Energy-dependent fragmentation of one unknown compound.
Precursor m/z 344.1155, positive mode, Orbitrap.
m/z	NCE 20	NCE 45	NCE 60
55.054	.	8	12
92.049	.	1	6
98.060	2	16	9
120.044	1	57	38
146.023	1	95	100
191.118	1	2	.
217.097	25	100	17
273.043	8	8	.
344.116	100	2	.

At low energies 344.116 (C18H19ClN3O2+) dominates the spectrum; 146.023 (C8H4NO2+) does so at high energies.
Note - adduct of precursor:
[M+H]+
Identify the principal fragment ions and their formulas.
217.097 C12H13N2O2+, 146.023 C8H4NO2+, 120.044 C7H6NO+, 98.060 C5H8NO+, 55.054 C4H7+
What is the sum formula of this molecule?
C18H18ClN3O2
Output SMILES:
C1CCCN1C(=O)c1ccc(NC(=O)Nc2cccc(Cl)c2)cc1
Give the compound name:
N-(3-chlorophenyl)-N'-[4-(1-pyrrolidinylcarbonyl)phenyl]urea
